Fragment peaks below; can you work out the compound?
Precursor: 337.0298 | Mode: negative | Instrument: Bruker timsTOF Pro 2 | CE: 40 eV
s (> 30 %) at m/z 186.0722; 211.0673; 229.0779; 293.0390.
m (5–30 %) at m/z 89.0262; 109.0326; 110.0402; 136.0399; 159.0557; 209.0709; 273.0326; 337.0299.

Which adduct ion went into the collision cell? [M-H]-. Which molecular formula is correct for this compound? C14H11FN2O5S. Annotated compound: 4-(4-carbamoylbenzenesulfonamido)-2-fluorobenzoic acid. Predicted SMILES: NC(=O)c1ccc(S(=O)(=O)Nc2ccc(C(=O)O)c(F)c2)cc1.
